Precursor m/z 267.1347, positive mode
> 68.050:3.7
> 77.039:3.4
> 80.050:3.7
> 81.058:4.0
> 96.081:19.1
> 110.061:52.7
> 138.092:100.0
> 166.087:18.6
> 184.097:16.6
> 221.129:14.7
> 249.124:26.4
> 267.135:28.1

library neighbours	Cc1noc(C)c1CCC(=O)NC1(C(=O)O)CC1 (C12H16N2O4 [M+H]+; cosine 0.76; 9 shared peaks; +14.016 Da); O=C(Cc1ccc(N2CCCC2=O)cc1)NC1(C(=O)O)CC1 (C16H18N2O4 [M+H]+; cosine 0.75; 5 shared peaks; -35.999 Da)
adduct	[M+H]+
neutral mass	266.1267
formula	C13H18N2O4
fragments	249.124 C13H17N2O3+; 138.092 C8H12NO+; 110.061 C6H8NO+
neutral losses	H2O (water) to 249.124
groups	carboxylic acid, amide
smiles	O=C(O)C1(NC(=O)C(C)Cc2c(C)noc2C)CC1
instrument	Bruker timsTOF Pro 2
collision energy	20/40/60 eV combined
ccs	155.2
